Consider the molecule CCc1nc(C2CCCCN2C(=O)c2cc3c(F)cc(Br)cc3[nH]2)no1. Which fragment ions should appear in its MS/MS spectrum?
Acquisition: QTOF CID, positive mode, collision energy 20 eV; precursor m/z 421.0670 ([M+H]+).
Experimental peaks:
84.0817 (52), 126.1032 (4), 182.1293 (67), 208.1084 (9), 239.9458 (11), 323.0197 (100), 365.0412 (8), 421.0687 (25)
CCS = 192.0
